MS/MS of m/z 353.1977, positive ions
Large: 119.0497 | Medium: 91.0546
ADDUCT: [M+H]+
NEUTRAL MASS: 352.1899
FORMULA: C20H24N4O2
FRAGMENTS: 119.0497 C8H7O+; 91.0546 C7H7+
NAME: N-[1-(4-methylbenzoyl)piperidin-4-yl]-2-(pyrimidin-5-yl)propanamide
SMILES: Cc1ccc(C(=O)N2CCC(NC(=O)C(C)c3cncnc3)CC2)cc1
INSTRUMENT: Bruker timsTOF Pro 2
COLLISION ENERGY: 40 eV
CCS: 182.8
